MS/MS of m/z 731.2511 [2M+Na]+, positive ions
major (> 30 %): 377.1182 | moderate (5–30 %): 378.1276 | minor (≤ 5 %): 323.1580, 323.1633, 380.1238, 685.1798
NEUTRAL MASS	354.1304
FORMULA	C16H17F3N4O2
INSTRUMENT	Bruker timsTOF Pro 2
COLLISION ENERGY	20 eV
CCS	238.0
